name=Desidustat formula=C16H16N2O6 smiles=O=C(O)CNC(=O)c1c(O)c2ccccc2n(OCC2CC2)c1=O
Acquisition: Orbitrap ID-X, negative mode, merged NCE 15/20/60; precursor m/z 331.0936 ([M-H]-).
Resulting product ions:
{"x": [230.081, 131.037, 248.043, 331.092, 142.029, 186.019, 216.053, 100.004, 160.040, 159.032, 287.103, 217.061, 173.048, 65.998, 205.037, 41.998, 175.027, 232.048, 102.035, 215.046], "ab": [100, 65, 64, 57, 39, 34, 28, 26, 21, 20, 20, 14, 8, 7, 5, 4, 4, 3, 3, 2], "label": ["C13H12NO3-", "C8H5NO-", "C11H8N2O5-", "C16H15N2O6-", "C9H4NO-", "C10H4NO3-", "C11H8N2O3-", "C3H2NO3-", "C9H6NO2-", "C9H5NO2-", "C15H15N2O4-", "C11H9N2O3-", "C10H7NO2-", "C3NO-", "C10H7NO4-", "CNO-", "C9H5NO3-", "C11H8N2O4-", "", "C11H7N2O3-"]}
